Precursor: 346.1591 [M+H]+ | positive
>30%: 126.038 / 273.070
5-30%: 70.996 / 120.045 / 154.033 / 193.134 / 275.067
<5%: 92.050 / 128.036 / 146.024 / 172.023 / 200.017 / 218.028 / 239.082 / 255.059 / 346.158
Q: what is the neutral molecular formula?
C18H23N3O2S
What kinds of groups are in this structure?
amide, benzene ring, thiazole
Assigned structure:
CCc1nc(CC(=O)Nc2ccccc2C(=O)NC(C)CC)cs1
Instrument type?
Bruker timsTOF Pro 2
CE:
20/40/60 eV combined
Collision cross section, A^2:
187.7
